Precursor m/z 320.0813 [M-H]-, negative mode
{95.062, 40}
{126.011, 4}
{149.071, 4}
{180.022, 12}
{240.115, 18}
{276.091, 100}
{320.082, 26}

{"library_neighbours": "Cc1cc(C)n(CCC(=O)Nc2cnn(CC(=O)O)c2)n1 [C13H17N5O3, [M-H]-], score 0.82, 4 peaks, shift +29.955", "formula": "C15H16ClN3O3", "precursor_ion": "C15H15ClN3O3-", "fragments": "276.091 C14H15ClN3O-, 240.115 C14H14N3O-, 95.062 C5H7N2-", "smiles": "Cc1cc(C)n(CCC(=O)Nc2cc(Cl)cc(C(=O)O)c2)n1", "instrument": "Bruker timsTOF Pro 2", "collision_energy": "20/40/60 eV combined", "ccs": "177.1"}
